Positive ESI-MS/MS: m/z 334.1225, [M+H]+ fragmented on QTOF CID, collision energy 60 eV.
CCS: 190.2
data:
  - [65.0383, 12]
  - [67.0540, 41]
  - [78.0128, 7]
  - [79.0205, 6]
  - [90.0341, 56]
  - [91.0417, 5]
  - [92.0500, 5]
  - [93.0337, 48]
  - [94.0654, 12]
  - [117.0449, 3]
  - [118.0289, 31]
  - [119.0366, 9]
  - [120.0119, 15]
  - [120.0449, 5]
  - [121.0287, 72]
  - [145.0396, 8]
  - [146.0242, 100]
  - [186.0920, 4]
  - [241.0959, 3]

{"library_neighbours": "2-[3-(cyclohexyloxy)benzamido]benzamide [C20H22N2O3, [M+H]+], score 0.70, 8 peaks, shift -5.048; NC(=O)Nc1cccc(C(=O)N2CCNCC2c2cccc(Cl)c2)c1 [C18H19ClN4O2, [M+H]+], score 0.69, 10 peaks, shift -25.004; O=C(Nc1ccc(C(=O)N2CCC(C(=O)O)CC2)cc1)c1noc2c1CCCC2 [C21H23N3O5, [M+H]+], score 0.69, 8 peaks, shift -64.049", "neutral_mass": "333.1147", "formula": "C16H19N3O3S", "smiles": "CS(C)(=O)=NC(=O)c1ccc(NC(=O)C2(C#N)CCCC2)cc1"}
